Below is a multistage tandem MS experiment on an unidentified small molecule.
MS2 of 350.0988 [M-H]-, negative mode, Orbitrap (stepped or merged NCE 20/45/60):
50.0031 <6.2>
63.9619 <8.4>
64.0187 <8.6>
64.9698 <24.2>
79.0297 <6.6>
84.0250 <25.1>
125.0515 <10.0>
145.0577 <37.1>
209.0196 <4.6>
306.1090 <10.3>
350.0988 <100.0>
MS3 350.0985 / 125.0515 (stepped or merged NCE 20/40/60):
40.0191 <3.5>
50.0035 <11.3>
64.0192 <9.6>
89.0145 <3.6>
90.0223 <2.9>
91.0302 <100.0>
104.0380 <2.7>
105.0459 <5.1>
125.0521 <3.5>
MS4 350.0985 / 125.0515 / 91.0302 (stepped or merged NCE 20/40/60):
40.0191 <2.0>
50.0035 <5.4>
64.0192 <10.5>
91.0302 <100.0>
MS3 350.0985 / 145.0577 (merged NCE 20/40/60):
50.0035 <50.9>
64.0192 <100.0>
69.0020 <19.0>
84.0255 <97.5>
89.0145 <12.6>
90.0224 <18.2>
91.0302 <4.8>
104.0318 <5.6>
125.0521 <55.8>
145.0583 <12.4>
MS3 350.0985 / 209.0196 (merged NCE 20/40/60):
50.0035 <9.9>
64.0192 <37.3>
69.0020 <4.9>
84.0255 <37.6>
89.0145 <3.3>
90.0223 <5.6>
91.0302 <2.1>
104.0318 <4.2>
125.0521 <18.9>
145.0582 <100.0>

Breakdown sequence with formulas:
C13H18F2N3O4S-, minus C7H12FNO4S gives C6H6FN2-, minus CH3F gives C5H3N2-
C13H18F2N3O4S-, minus C7H11NO4S gives C6H7F2N2-
Formula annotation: C13H19F2N3O4S. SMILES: C1CCC(CC(=O)O)CN1S(=O)(=O)c1c(C(F)F)c(C)nn1C. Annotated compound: 2-(1-{[4-(difluoromethyl)-1,3-dimethyl-1H-pyrazol-5-yl]sulfonyl}piperidin-3-yl)acetic acid.
